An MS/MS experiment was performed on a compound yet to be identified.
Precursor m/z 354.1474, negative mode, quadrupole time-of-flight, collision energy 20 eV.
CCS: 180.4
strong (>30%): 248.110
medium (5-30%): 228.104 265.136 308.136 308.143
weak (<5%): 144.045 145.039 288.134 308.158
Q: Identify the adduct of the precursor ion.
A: [M+HCOO]-
Q: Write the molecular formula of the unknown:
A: C15H20FN3O3
Q: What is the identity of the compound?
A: 3-(carbamoylamino)-3-(2-fluorophenyl)-N-[(oxolan-2-yl)methyl]propanamide
Q: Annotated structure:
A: NC(=O)NC(CC(=O)NCC1CCCO1)c1ccccc1F
